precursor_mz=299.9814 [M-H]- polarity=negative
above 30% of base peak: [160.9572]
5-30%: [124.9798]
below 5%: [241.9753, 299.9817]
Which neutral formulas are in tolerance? C10H8Cl2F3NO2 (+0.9 ppm), C7H7F3N3O3PS (-3.7 ppm), C14H7NO3S2 (+6.4 ppm); 50 CHNOPSFCl formulas within 10 ppm. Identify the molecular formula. C10H8Cl2F3NO2. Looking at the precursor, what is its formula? C10H7Cl2F3NO2-. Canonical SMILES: FC(F)(F)CNC(=O)COc1cc(Cl)ccc1Cl. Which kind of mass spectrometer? Bruker timsTOF Pro 2. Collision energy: 20/40/60 eV combined. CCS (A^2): 157.5.
